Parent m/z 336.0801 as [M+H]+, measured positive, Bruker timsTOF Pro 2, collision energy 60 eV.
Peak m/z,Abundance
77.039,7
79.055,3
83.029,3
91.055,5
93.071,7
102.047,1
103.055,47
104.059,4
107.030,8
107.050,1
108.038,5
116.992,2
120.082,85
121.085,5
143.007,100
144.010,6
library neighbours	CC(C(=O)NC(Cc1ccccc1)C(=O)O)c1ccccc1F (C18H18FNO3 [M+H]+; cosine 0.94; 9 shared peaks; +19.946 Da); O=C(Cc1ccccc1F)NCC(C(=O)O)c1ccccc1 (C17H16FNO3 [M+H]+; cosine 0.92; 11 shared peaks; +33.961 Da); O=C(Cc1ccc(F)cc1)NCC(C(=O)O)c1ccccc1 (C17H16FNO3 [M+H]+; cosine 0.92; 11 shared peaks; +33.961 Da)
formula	C17H15ClFNO3
groups	carboxylic acid, amide, benzene ring, aryl fluoride, aryl chloride
smiles	N(C(=O)Cc1c(F)cccc1Cl)C(Cc1ccccc1)C(=O)O
